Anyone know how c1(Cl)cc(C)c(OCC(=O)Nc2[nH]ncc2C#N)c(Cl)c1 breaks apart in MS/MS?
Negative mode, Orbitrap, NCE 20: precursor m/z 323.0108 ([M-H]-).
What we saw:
strong (>30%): 147.0301 [C6H3N4O-]
medium (5-30%): 174.9710 265.0034 [C11H7Cl2N4-] 287.0323 [C13H8ClN4O2-] 323.0087 [C13H9Cl2N4O2-]
weak (<5%): 104.0246 [C5H2N3-]
